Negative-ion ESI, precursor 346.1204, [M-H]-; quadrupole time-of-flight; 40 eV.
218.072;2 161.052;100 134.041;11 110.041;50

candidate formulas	C15H20F3N3OS (-0.7 ppm), C12H19ClFN7O2 (+1.1 ppm), C17H18FN3O4 (-1.3 ppm), C17H18F5NO (-9.2 ppm); 75 CHNOPSFCl formulas within 10 ppm
formula	C17H18FN3O4
groups	carboxylic acid, amide, benzene ring, pyrazole, aryl fluoride
smiles	O=C(O)CN(C(=O)c1ccn(-c2cccc(F)c2)n1)C1CCOCC1
